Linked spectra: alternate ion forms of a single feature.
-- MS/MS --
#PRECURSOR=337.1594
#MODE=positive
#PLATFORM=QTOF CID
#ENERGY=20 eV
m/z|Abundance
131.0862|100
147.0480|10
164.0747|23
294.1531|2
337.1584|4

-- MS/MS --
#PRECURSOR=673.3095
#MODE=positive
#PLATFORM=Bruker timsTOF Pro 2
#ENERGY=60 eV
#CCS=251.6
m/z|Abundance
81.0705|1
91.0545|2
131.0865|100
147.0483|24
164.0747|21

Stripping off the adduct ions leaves 336.1521 from 337.1594 as [M+H]+, 336.1511 from 673.3095 as [2M+H]+.
Molecular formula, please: C17H24N2O3S. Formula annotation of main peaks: from the [2M+H]+ precursor, 164.0747 C6H14NO2S+; 147.0483 C6H11O2S+; 131.0865 C10H11+. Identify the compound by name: 3-[(2,3-dihydro-1H-inden-5-yl)methyl]-1-[(1,1-dioxo-1lambda6-thian-4-yl)methyl]urea. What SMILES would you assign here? c1cc(CNC(=O)NCC2CCS(=O)(=O)CC2)cc2c1CCC2.
